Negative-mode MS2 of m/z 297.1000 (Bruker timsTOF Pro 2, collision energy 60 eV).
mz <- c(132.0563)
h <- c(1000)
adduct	[M-H]-
neutral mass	298.1066
candidate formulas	C15H14N4O3 (+2.3 ppm), C11H19FO8 (+3.0 ppm), C12H21ClF2N2S (-3.1 ppm), C12H18ClF3N2O (+4.4 ppm), C15H17ClF2N2 (+8.2 ppm); 38 CHNOPSFCl formulas within 10 ppm
formula	C15H14N4O3
rdbe	11
groups	amide, benzene ring, furan, imidazole
smiles	CC(NC(=O)c1ccoc1)C(=O)Nc1nc2ccccc2[nH]1
